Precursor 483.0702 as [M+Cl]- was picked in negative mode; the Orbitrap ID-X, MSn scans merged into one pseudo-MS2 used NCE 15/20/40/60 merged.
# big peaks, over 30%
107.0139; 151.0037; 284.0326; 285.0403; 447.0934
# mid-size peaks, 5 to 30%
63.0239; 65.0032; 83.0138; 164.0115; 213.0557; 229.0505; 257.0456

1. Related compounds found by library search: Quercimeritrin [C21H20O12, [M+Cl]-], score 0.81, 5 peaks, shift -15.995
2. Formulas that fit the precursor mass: C12H22F2N6O6S2 (-0.5 ppm), C21H20O11 (+0.5 ppm), C17H17ClN8O5 (-0.5 ppm), C18H21ClN8S2 (-2.5 ppm); 173 CHNOPSFCl formulas within 5 ppm
3. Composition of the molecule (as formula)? C21H20O11
4. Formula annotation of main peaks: 285.0403 C15H9O6-, 284.0326 C15H8O6-, 151.0037 C7H3O4-
5. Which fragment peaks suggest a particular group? 151.0037 = flavonoid A-ring RDA ion (1,3A-)
6. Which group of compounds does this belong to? Flavonoid glycosides
7. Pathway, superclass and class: Shikimates and Phenylpropanoids > Flavonoids
8. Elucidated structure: O=c1c(O)c(-c2ccc(O)cc2)oc2cc(OC3OC(CO)C(O)C(O)C3O)cc(O)c12
